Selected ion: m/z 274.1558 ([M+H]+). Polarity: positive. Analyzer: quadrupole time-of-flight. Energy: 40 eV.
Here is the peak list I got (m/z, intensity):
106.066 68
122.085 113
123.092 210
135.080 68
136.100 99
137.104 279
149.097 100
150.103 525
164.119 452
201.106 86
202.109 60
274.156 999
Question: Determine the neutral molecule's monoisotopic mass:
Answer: 273.1477
Question: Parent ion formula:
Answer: C15H20N3O2+
Question: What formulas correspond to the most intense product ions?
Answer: 164.119 C9H14N3+; 150.103 C8H12N3+; 123.092 C7H11N2+
Question: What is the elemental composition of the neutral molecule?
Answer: C15H19N3O2
Question: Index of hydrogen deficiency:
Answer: 8
Question: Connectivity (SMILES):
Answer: n1c(N2CCOC(c3ccco3)C2)cc(CC)nc1C
